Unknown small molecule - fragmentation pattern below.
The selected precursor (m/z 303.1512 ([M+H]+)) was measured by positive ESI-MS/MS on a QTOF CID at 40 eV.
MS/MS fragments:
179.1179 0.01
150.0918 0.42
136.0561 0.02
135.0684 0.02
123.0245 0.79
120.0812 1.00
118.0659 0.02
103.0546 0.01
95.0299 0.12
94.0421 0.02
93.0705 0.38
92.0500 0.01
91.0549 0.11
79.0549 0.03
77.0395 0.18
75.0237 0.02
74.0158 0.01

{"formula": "C17H19FN2O2", "smiles": "COc1c(C)cnc(CN(C)C(=O)c2ccccc2F)c1C"}
